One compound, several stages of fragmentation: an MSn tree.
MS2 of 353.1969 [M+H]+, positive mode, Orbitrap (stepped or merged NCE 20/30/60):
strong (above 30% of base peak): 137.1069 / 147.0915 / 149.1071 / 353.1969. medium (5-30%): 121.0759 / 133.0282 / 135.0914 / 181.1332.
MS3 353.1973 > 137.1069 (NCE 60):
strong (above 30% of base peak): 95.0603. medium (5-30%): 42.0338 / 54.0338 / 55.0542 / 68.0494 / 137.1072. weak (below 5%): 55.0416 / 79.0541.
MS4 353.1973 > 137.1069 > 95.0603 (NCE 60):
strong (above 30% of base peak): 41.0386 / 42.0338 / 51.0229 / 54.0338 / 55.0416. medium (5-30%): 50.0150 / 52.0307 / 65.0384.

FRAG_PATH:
C20H25N4O2+ -(C12H12N2O2)-> C8H13N2+ -(C3H6)-> C5H7N2+
- What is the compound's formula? C20H24N4O2
- Predicted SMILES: Cn1nc2c(c1CNC(=O)c1cccc(C(=O)NC3CC3)c1)CCCC2
